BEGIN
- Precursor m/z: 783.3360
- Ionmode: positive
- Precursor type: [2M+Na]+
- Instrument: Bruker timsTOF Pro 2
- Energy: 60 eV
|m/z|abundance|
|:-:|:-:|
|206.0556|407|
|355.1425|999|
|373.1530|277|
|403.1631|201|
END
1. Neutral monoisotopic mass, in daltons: 380.1736
2. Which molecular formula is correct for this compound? C22H24N2O4
3. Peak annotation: 403.1631 C22H24N2NaO4+; 373.1530 C21H22N2NaO3+; 355.1425 C21H20N2NaO2+
4. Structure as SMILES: c1ccccc1-n1nc(COc2c(CO)cc(OC)cc2CO)c2c1CCC2
